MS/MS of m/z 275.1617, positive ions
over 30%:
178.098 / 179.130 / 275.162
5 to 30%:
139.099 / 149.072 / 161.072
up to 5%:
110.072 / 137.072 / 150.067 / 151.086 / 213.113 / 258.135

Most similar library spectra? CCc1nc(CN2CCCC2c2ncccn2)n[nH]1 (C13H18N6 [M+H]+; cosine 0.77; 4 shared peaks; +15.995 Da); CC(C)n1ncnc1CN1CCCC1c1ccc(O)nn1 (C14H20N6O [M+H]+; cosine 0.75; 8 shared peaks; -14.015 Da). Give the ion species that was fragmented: [M+H]+. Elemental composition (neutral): C13H18N6O. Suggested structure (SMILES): CCc1nc(CN2CCCC2c2ccc(O)nn2)n[nH]1. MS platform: Bruker timsTOF Pro 2. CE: 20 eV. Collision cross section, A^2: 165.3.
